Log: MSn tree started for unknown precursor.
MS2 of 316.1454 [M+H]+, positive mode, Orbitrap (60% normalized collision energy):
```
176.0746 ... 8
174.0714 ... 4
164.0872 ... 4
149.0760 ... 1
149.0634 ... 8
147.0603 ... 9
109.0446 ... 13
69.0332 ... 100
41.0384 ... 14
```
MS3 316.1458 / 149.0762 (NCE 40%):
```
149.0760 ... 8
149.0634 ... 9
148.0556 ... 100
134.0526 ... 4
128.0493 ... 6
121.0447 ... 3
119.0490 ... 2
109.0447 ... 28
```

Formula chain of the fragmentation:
C17H19FN3O2+, minus C7H9N3O2 gives C10H10F+
Identify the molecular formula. C17H18FN3O2
Proposed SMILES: Cc1ccc(F)cc1C1(c2noc(CNC(=O)C3CC3)n2)CC1
Proposed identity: N-({3-[1-(5-fluoro-2-methylphenyl)cyclopropyl]-1,2,4-oxadiazol-5-yl}methyl)cyclopropanecarboxamide
